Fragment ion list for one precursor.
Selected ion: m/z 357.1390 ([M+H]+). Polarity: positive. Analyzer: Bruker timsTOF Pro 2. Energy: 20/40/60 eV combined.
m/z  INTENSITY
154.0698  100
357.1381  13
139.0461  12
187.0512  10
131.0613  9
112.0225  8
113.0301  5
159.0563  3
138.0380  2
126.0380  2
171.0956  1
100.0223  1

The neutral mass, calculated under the [M+H]+ assumption, is 357.1390 - 1.0073 = 356.1317 Da.
84 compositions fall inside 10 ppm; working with C18H20N4O2S (+2.9 ppm; RDBE 11).
Major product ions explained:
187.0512 C10H7N2O2+, loss of C8H14N2S
159.0563 C9H7N2O+, loss of C9H14N2OS
154.0698 C8H12NS+, loss of C10H9N3O2
139.0461 C7H9NS+, loss of C11H12N3O2
131.0613 C8H7N2+, loss of C10H14N2O2S
Bond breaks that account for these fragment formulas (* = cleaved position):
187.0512 *C(=O)Cn1c(=O)cnc2ccccc21
159.0563 *Cn1c(=O)cnc2ccccc21
154.0698 *C(C)(CC)c1nc(C)cs1
Verdict: CCC(C)(NC(=O)Cn1c(=O)cnc2ccccc21)c1nc(C)cs1 (formula C18H20N4O2S).
